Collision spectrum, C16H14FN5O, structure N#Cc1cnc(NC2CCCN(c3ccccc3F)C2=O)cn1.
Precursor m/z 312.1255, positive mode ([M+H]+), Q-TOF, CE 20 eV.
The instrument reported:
m/z (Th);intensity
164.088;100
173.083;4
192.082;7
201.078;42
312.126;41
CCS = 175.3
